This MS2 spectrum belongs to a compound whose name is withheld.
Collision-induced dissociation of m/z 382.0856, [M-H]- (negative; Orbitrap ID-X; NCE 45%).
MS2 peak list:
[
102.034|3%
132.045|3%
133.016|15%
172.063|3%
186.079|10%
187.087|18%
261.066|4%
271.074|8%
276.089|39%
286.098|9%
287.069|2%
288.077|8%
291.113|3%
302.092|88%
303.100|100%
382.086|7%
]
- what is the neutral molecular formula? C19H17N3O4S
- Present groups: methoxy; aniline nitrogen; nitrile; sulfonamide; benzene ring; pyridine
- Translate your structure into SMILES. Cc1cc2cc(NS(=O)(=O)c3ccc(C#N)cc3OC)ccc2n(C)c1=O
- Record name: NI-57
